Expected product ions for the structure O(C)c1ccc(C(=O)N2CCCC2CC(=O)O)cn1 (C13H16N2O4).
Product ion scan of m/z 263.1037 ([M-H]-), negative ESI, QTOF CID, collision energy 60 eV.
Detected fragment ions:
strong (>30%): 76.0195 [C5H2N-] 93.0219 [C5H3NO-] 108.0455 [C6H6NO-]
weak (<5%): 94.0296 [C5H4NO-] 119.0233 [C6H3N2O-] 121.0166 [C6H3NO2-] 135.0202 [C6H3N2O2-]
